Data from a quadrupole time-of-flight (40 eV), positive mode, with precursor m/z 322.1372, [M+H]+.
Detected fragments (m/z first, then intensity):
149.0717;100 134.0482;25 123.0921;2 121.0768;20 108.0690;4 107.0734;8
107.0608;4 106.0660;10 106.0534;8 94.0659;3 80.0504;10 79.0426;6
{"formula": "C16H17F2N3O2", "smiles": "C(CNC(=O)NC(C)c1ccncc1)Oc1ccc(F)c(F)c1"}
